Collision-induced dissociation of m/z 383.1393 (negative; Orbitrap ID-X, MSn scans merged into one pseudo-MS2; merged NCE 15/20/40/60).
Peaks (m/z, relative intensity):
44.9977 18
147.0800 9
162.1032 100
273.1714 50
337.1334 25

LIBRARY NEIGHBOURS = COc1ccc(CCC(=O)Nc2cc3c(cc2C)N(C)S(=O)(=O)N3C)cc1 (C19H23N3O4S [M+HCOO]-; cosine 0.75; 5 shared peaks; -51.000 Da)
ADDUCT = [M+HCOO]-
CANDIDATE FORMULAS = C13H24F2N4S2 (+0.2 ppm), C15H22N4O3S (-0.5 ppm), C13H24FN2O5P (+1.2 ppm); 24 CHNOPSFCl formulas within 5 ppm
FORMULA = C15H22N4O3S
RDBE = 7
SMILES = Cc1cc2c(cc1NC(=O)NC1CCCC1)N(C)S(=O)(=O)N2C
